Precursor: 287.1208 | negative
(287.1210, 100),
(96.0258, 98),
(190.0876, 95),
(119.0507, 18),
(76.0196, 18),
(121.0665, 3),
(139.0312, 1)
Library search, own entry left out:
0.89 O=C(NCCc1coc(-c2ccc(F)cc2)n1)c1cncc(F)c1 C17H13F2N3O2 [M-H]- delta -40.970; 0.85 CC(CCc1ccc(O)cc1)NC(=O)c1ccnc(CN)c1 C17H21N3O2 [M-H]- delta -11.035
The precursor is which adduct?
[M-H]-
Which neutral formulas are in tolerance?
C18H21ClO (-0.1 ppm), C16H17FN2O2 (+2.3 ppm), C13H21ClF4 (+4.5 ppm), C19H16N2O (+6.3 ppm), C13H21FN2O2S (-9.4 ppm); 26 CHNOPSFCl formulas within 10 ppm
What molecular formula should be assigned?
C16H17FN2O2
Give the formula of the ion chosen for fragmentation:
C16H16FN2O2-
Label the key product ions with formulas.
190.0876 C11H12NO2-; 119.0507 C8H7O-; 96.0258 C5H3FN-; 76.0196 C5H2N-
Structure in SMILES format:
c1(CCC(C)NC(=O)c2cncc(F)c2)ccc(O)cc1
Instrument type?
Bruker timsTOF Pro 2
Collision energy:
20/40/60 eV combined
CCS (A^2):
165.2
